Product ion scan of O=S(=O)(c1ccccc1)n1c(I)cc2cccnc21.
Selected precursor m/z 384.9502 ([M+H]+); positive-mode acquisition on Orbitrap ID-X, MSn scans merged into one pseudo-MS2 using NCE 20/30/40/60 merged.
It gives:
strong (>30%): 90.034 117.045 243.949
medium (5-30%): 63.023 64.018 104.037 194.084 258.936 384.950
weak (<5%): 77.026 193.076
